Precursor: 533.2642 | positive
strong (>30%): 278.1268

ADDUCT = [2M+Na]+
FORMULA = C15H17N3O
FRAGMENTS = 278.1268 C15H17N3NaO+
INSTRUMENT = Bruker timsTOF Pro 2
COLLISION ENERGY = 40 eV
CCS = 246.1
